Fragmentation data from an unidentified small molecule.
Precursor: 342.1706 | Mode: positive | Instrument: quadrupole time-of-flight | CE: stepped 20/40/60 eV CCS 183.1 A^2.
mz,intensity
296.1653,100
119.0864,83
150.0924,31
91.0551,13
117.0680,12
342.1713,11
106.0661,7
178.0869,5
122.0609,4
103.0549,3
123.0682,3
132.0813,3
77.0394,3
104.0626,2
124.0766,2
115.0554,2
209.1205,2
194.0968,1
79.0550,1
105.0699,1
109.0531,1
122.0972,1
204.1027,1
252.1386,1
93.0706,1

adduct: [M+H]+
formula: C20H23NO4
smiles: Cc1ccc(C(C)C(=O)Nc2ccc(C)c(OC(C)C(=O)O)c2)cc1
